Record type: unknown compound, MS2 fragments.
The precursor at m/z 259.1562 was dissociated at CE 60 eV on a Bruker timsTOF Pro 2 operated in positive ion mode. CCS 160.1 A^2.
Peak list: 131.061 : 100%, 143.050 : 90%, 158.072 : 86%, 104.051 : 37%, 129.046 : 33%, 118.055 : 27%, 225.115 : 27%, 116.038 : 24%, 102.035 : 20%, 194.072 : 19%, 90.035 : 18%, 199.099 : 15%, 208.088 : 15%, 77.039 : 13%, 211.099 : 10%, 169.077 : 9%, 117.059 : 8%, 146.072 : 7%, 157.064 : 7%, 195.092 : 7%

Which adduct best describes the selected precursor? [M+H]+
Which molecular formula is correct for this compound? C14H18N4O
Structure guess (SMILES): CNc1nc(N2CCC(C)(O)C2)nc2ccccc12
